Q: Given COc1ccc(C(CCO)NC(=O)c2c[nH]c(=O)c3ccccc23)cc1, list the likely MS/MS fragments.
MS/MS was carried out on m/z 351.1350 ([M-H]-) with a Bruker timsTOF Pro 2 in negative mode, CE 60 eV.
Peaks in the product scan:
>30%:
144.046
5-30%:
120.046, 143.038, 116.051, 185.035
<5%:
197.036, 118.030, 169.041
CCS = 193.8
